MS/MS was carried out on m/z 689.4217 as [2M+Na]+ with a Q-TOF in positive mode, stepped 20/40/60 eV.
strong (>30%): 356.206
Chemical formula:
C17H27N5O2
